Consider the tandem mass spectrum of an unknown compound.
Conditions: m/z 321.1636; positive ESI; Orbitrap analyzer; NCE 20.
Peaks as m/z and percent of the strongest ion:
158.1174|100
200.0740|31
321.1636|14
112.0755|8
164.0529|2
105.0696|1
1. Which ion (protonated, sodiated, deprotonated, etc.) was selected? [M+H]+
2. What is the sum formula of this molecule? C17H24N2O2S
3. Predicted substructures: ester, benzene ring, piperidine
4. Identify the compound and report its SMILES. CCOC(=O)C1CCN(C(=S)NCCc2ccccc2)CC1
